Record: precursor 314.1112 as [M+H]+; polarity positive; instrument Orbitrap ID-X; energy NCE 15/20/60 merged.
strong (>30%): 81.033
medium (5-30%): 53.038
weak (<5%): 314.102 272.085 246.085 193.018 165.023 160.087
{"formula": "C14H14F3N3O2", "fragments": "81.033 C5H5O+; 53.038 C4H5+", "smiles": "O=C(Cn1nc(C(F)(F)F)cc1C1CC1)NCc1ccco1"}
